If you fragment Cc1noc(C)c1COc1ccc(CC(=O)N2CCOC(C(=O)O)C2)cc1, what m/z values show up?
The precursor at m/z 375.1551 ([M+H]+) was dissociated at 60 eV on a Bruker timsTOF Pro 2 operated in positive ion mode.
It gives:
ProductMz;I(rel) [%];assignment
110.0608;100;C6H8NO+
107.0496;86;C7H7O+
86.0607;77;C4H8NO+
68.0500;37;C4H6N+
132.0664;10;C5H10NO3+
77.0383;6;C6H5+
82.0656;3;C5H8N+
105.0707;2;C8H9+
